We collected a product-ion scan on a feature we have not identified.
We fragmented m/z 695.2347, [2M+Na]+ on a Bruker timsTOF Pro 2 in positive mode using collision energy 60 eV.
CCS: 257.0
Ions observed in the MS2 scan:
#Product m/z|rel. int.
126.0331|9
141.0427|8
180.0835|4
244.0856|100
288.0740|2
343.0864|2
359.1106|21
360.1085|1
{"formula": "C18H16N4O3", "smiles": "CN(CC(=O)O)C(=O)c1nc(-c2ccccc2)n(-c2ccccc2)n1"}
